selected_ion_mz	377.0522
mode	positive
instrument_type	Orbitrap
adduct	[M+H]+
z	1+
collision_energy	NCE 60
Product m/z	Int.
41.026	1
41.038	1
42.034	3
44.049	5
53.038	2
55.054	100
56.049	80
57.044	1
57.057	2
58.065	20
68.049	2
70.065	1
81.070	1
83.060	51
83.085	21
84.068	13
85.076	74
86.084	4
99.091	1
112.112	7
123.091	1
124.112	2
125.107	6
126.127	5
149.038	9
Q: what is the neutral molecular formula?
C14H21BrN2O3S
Structure, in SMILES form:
O=S(=O)(c1ccc(Br)o1)N1CCN(C2CCCCC2)CC1
